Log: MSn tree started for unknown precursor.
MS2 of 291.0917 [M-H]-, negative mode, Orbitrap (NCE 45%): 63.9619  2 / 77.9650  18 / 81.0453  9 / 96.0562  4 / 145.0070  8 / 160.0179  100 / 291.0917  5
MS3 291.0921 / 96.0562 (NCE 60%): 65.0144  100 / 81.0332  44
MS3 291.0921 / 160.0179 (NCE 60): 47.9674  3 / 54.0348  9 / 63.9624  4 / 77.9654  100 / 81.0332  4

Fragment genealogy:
C13H15N4O2S-, minus C9H9N gives C4H6N3O2S-
- What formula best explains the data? C13H16N4O2S
- Best-matching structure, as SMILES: Cn1nccc1S(=O)(=O)NC1Cc2ccccc2C1N
- Name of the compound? N-[(1R,2R)-1-amino-2,3-dihydro-1H-inden-2-yl]-1-methyl-1H-pyrazole-5-sulfonamide
